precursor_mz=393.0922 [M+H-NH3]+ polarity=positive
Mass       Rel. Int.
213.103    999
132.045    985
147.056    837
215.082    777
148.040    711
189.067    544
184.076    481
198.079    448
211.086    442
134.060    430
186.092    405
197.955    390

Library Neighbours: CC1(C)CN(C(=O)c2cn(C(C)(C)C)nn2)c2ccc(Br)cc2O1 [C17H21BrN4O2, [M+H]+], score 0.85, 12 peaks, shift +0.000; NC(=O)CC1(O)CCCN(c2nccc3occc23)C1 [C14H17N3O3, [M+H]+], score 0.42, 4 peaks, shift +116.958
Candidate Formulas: C18H20FN3O5S (+1.7 ppm), C21H19N3O4S (+4.5 ppm), C14H16FN9O3S (+8.3 ppm); 183 CHNOPSFCl formulas within 10 ppm
Formula: C21H19N3O4S
Fragments: 213.103 C13H13N2O+, 184.076 C12H10NO+, 132.045 C8H6NO+
Smiles: NS(=O)(=O)c1cccc(NC(=O)C2CC(=O)N(c3cccc4ccccc34)C2)c1
Instrument: Bruker timsTOF Pro 2
Collision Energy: 60 eV
Ccs: 183.3
